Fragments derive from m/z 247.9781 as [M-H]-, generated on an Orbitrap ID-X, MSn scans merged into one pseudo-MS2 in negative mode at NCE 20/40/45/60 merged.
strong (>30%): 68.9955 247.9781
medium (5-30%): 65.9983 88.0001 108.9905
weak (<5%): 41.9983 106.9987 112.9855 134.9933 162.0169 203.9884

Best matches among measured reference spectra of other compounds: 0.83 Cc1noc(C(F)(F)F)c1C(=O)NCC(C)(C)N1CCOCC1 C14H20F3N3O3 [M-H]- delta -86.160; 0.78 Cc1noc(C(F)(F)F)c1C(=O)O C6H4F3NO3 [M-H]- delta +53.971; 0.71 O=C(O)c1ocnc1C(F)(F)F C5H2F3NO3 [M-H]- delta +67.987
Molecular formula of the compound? C6HF6NO3
Interpreted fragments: 106.9987 C3F3N-; 68.9955 CF3-; 65.9983 C3NO-
Determine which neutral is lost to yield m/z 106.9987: C3F3O3
Putative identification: bis(trifluoromethyl)-1,2-oxazole-4-carboxylic acid
Top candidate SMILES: C(F)(F)(F)c1onc(C(F)(F)F)c1C(=O)O
